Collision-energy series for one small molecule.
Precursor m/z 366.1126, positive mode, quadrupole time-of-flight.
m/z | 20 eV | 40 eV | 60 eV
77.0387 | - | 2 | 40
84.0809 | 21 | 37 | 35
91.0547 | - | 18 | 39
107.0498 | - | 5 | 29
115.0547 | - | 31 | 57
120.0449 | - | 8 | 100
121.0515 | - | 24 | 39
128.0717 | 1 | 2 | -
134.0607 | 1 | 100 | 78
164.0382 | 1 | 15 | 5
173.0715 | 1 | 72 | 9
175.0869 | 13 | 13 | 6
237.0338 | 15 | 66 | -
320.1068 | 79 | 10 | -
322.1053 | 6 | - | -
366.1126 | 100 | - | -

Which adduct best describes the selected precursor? [M+H]+. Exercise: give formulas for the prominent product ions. 320.1068 C15H18N3O3S+, 237.0338 C10H9N2O3S+, 175.0869 C10H11N2O+, 173.0715 C10H9N2O+, 164.0382 C5H10NO3S+, 107.0498 C7H7O+, 91.0547 C7H7+, 84.0809 C5H10N+. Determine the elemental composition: C16H19N3O5S. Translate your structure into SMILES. COc1ccccc1-n1cc(S(=O)(=O)N2CCCCC2C(=O)O)cn1.
